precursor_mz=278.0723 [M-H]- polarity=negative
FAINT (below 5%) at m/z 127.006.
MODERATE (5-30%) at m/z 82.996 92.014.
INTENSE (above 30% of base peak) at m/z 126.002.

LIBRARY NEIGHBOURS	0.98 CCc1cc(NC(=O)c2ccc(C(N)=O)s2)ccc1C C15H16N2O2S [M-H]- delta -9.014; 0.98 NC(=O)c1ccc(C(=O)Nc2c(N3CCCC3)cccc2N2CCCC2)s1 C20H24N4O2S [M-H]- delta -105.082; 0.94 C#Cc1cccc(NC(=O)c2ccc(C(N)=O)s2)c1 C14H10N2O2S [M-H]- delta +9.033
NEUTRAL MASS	279.0790
FORMULA	C11H13N5O2S
PRECURSOR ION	C11H12N5O2S-
RDBE	8
GROUPS	amide; thiophene
NAME	N2-[(1-ethyl-1H-1,2,4-triazol-5-yl)methyl]thiophene-2,5-dicarboxamide
SMILES	CCn1ncnc1CNC(=O)c1ccc(C(N)=O)s1
INSTRUMENT	Bruker timsTOF Pro 2
COLLISION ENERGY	40 eV
CCS	163.1
